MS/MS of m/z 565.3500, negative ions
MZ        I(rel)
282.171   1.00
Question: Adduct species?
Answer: [2M-H]-
Question: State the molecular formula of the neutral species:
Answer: C15H25NO4
Question: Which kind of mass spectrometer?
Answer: Bruker timsTOF Pro 2
Question: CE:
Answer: 20 eV
Question: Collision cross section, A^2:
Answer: 249.0
